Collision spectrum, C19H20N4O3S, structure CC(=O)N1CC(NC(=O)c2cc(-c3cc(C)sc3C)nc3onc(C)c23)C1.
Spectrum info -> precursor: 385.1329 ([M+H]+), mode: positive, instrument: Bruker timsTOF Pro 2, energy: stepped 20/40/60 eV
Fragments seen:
dominant [over 30%]: [288.081; 343.123; 385.133]
intermediate [5 to 30%]: [116.071; 271.056; 312.081; 326.096; 344.111]
CCS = 197.0
